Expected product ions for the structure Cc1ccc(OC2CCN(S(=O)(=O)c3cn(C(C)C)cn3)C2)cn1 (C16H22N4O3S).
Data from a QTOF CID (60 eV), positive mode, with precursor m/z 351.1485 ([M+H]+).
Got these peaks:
(68.050 2),(80.050 3),(82.066 12),(87.002 7),(94.029 6),(109.077 4),(110.061 100),(114.997 5),(130.992 16),(136.087 2),(173.039 3),(200.050 3)
Collision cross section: 177.7
